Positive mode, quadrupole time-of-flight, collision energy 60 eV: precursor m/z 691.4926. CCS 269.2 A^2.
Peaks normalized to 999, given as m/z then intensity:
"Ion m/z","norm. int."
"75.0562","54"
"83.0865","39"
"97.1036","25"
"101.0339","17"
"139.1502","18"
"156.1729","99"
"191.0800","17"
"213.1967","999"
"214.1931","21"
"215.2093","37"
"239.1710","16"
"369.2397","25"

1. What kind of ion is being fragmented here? [2M+H]+
2. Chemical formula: C20H31N3O2
3. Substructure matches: amide; urea; benzene ring
4. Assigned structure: CC(C)CC1(CNC(=O)CNC(=O)NCc2ccccc2)CCCC1
5. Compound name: 2-[(benzylcarbamoyl)amino]-N-{[1-(2-methylpropyl)cyclopentyl]methyl}acetamide
